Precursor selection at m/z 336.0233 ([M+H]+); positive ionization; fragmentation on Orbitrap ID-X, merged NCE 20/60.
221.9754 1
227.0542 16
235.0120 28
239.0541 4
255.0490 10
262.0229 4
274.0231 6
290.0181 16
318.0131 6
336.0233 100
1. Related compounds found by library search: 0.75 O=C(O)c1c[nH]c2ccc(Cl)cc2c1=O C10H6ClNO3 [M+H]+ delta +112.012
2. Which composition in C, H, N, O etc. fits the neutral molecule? C16H8ClF2NO3
3. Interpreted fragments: 318.0131 C16H7ClF2NO2+; 290.0181 C15H7ClF2NO+; 274.0231 C15H7ClF2N+; 255.0490 C15H7F2NO+; 227.0542 C14H7F2N+
4. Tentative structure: n1(-c2ccc(F)cc2)cc(C(=O)O)c(=O)c2cc(F)c(Cl)cc21
